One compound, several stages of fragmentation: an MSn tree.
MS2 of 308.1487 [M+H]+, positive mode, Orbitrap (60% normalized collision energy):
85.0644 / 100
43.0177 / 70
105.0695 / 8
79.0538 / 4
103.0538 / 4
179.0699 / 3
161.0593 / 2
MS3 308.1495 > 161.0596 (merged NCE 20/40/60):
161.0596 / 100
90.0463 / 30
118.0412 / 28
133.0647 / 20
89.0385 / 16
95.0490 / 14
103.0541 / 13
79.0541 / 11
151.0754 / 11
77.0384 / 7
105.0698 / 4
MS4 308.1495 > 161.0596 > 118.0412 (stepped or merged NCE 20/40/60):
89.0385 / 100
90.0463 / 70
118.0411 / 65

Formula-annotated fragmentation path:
C16H22NO5+ -(C6H13NO3)-> C10H9O2+ -(C2H3O)-> C8H6O+
Q: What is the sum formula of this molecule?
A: C16H21NO5
Q: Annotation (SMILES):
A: COc1cc(C(=O)O)ccc1CCNC(=O)C1(C)CCCO1
Q: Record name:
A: 3-methoxy-4-{2-[(2-methyloxolan-2-yl)formamido]ethyl}benzoic acid
